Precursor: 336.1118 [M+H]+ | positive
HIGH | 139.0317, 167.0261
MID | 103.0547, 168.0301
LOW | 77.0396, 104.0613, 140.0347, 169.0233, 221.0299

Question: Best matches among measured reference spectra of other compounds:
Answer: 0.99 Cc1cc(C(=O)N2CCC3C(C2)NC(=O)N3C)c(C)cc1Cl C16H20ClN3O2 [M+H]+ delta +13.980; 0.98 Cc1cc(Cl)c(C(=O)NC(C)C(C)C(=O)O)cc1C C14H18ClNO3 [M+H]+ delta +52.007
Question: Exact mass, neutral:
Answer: 335.1037
Question: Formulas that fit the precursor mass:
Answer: C16H18ClN3O3 (+2.5 ppm), C14H14FN5O4 (+4.6 ppm), C12H24Cl2FNO4 (-6.3 ppm); 74 CHNOPSFCl formulas within 10 ppm
Question: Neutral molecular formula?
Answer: C16H18ClN3O3
Question: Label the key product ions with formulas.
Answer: 167.0261 C9H8ClO+, 139.0317 C8H8Cl+, 103.0547 C8H7+
Question: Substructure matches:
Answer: amide; benzene ring; piperidine; aryl chloride
Question: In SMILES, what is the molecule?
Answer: Cc1cc(C(=O)N2CCC(c3n[nH]c(=O)o3)CC2)c(C)cc1Cl
Question: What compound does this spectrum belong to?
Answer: 5-[1-(4-chloro-2,5-dimethylbenzoyl)piperidin-4-yl]-2,3-dihydro-1,3,4-oxadiazol-2-one
Question: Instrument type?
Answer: Bruker timsTOF Pro 2
Question: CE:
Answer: 40 eV
Question: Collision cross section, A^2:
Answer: 181.1
